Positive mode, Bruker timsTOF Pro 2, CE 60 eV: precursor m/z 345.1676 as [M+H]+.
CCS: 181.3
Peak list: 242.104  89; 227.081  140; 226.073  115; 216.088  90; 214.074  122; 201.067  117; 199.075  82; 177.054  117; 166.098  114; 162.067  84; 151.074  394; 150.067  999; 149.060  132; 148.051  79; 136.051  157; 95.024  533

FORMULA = C16H20N6O3
SMILES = COc1ccc(NC(=O)c2cc[nH]n2)c(N2CCN(C(C)=O)CC2)n1
